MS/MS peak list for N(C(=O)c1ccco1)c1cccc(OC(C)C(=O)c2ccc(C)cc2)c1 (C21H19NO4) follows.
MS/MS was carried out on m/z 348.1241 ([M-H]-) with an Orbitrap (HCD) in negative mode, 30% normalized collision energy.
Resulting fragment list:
30-100%:
201.0421
5-30%:
173.0472 200.0344 202.0498 348.1215
0-5%:
111.0081 134.0239
